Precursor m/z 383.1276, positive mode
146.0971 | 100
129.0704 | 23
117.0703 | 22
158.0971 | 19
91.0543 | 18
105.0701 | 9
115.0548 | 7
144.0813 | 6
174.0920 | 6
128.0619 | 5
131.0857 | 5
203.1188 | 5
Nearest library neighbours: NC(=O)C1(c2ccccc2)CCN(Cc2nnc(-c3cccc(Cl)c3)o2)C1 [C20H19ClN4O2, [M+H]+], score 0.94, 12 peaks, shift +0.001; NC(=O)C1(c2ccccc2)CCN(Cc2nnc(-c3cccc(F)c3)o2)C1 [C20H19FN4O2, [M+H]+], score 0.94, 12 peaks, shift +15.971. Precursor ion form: [M+H]+. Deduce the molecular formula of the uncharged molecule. C20H19ClN4O2. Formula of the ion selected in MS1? C20H20ClN4O2+. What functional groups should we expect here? amide, tertiary amine, benzene ring, pyrrolidine, aryl chloride. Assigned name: 1-{[3-(4-chlorophenyl)-1,2,4-oxadiazol-5-yl]methyl}-3-phenylpyrrolidine-3-carboxamide. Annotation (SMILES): NC(=O)C1(c2ccccc2)CCN(Cc2nc(-c3ccc(Cl)cc3)no2)C1. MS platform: Bruker timsTOF Pro 2. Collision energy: 60 eV. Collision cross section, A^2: 195.9.
